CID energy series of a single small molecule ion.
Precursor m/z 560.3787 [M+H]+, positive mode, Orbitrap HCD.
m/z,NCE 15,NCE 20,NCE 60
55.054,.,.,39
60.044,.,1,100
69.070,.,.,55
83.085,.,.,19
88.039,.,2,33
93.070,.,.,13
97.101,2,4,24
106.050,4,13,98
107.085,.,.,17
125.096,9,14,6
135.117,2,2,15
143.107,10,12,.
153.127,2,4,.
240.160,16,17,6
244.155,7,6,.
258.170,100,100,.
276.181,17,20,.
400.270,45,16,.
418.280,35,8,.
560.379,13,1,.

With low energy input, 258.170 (C13H24NO4+) is the prominent product ion; with high energy input, 60.044 (C2H6NO+) is.
Neutral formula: C29H53NO9
Can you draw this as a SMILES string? CC(C)CCCCC(CC(=O)NC(CO)C(=O)O)OC(=O)CC(CCC(C)C)OC(=O)CC(O)CCC(C)C
